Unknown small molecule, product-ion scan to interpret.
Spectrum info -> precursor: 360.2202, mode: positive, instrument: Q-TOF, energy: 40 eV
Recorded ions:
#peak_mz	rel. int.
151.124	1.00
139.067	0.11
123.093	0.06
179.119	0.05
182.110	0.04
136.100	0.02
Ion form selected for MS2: [M+H]+
Which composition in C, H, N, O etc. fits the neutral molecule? C19H26FN5O
Write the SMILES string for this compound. CCc1nn(C)c(CC)c1CC(=O)N1CCN(c2ccc(F)cn2)CC1
